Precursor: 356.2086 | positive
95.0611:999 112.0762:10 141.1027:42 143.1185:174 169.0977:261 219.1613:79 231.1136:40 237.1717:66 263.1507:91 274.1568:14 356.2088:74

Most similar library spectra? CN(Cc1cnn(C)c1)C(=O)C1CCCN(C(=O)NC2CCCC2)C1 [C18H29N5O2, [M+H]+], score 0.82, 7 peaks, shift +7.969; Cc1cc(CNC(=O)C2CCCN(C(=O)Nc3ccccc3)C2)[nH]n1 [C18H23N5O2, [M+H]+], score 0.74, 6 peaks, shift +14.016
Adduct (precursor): [M+H]+
Which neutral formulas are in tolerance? C11H27ClFN9O (+0.6 ppm), C10H27FN9O2P (+1.1 ppm), C19H25N5O2 (+1.4 ppm), C19H33NOS2 (+2.7 ppm), C13H27F2N5O4 (-5.0 ppm); 34 CHNOPSFCl formulas within 10 ppm
Which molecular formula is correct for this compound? C19H25N5O2
Elucidated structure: C(c1cnn(C)c1)N(C)C(=O)C1CCCN(C(=O)Nc2ccccc2)C1
Instrument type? Bruker timsTOF Pro 2
Collision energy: 20 eV
CCS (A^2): 189.0
